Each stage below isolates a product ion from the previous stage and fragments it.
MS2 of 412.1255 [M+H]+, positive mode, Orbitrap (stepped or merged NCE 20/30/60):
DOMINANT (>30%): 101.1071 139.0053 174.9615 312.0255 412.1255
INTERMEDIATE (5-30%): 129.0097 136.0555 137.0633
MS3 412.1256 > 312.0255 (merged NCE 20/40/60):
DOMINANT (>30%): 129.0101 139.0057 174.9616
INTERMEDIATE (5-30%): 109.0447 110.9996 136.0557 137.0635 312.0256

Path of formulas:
C19H24ClFN3O2S+ -(C5H12N2)-> C14H12ClFNO2S+
{"formula": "C19H23ClFN3O2S", "smiles": "CN1CCN(C(CNS(=O)(=O)c2ccc(Cl)cc2)c2ccc(F)cc2)CC1"}
